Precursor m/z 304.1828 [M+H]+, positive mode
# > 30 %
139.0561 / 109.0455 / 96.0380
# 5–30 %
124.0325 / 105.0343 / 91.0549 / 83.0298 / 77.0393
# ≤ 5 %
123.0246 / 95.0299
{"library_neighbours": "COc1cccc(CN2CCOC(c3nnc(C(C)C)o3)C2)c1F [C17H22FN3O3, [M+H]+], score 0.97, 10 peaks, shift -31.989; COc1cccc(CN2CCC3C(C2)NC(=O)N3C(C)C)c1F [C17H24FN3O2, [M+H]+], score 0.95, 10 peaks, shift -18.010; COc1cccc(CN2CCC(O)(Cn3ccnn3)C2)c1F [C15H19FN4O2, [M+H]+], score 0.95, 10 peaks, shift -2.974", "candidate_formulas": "C17H22FN3O (+2.7 ppm), C10H19F2N9 (+7.8 ppm), C14H26FN3OS (-8.4 ppm); 16 CHNOPSFCl formulas within 10 ppm", "formula": "C17H22FN3O", "fragments": "139.0561 C8H8FO+; 109.0455 C7H6F+; 105.0343 C7H5O+; 96.0380 C6H5F+; 83.0298 C5H4F+", "smiles": "COc1cccc(CN2CCCC(n3cc(C)cn3)C2)c1F", "instrument": "Bruker timsTOF Pro 2", "collision_energy": "60 eV", "ccs": "170.4"}
